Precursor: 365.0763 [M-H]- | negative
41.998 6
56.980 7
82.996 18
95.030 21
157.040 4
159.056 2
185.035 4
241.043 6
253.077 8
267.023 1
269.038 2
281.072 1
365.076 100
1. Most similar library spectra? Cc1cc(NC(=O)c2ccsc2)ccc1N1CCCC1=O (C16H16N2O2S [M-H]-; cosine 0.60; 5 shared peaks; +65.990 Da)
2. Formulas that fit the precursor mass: C13H25Cl2FO4S (+0.3 ppm), C20H15FN2O2S (-0.7 ppm), C9H20F2N4O5S2 (-2.0 ppm), C15H10F4N6O (-4.5 ppm); 76 CHNOPSFCl formulas within 5 ppm
3. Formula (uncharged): C20H15FN2O2S
4. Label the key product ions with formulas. 241.043 C13H9N2OS-, 157.040 C9H5N2O-, 95.030 C6H4F-, 82.996 C4H3S-, 41.998 CNO-
5. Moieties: amide; benzene ring; thiophene; aryl fluoride
6. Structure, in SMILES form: c1cc2c(cc1NC(=O)c1ccc(F)cc1)N(C(=O)c1cccs1)CC2
7. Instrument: Orbitrap ID-X
8. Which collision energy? merged NCE 20/60
